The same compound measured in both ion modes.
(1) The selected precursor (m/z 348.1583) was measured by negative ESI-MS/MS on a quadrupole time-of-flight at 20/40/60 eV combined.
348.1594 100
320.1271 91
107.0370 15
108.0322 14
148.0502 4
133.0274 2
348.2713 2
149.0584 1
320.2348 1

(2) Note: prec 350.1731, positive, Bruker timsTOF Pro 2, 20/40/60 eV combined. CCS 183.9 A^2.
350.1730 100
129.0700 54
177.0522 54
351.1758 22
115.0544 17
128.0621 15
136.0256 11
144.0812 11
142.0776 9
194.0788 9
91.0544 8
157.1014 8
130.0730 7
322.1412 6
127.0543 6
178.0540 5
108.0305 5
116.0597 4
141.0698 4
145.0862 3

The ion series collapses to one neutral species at 349.1656 from 348.1583 as [M-H]-, 349.1658 from 350.1731 as [M+H]+.
- What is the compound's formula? C18H19N7O
- Assigned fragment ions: from the [M+H]+ precursor, 177.0522 C6H5N6O+; 144.0812 C10H10N+; 129.0700 C10H9+; 128.0621 C10H8+; 115.0544 C9H7+
- Structure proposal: Cc1nc(C(=O)N2Cc3ccccc3C3(CCC3)C2)nn1-c1nnc[nH]1
